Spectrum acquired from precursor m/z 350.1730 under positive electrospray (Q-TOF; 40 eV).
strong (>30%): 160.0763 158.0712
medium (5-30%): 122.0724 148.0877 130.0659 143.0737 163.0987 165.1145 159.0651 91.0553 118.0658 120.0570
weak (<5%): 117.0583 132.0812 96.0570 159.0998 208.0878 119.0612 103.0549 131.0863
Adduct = [M+H]+
Neutral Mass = 349.1651
Precursor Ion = C18H20N7O+
Fragments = 165.1145 C8H13N4+, 163.0987 C8H11N4+, 158.0712 C9H8N3+, 148.0877 C8H10N3+, 122.0724 C6H8N3+
Formula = C18H19N7O
Rdbe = 13
Groups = amide; aniline nitrogen; benzene ring; piperazine
Smiles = Cc1ccc(-n2cc(C(=O)N3CCN(c4cccnn4)CC3)nn2)cc1
